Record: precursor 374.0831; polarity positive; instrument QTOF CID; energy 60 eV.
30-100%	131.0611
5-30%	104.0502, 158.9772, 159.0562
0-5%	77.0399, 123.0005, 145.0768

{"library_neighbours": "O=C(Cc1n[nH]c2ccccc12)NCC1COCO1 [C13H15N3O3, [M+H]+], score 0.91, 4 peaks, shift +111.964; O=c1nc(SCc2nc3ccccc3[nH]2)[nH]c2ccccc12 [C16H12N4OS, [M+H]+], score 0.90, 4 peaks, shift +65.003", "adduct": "[M+H]+", "formula": "C19H17Cl2N3O", "precursor_ion": "C19H18Cl2N3O+", "fragments": "159.0562 C9H7N2O+; 158.9772 C7H5Cl2+; 131.0611 C8H7N2+", "smiles": "O=C(Cc1c[nH]c2ncccc12)N(Cc1ccc(Cl)c(Cl)c1)C1CC1"}
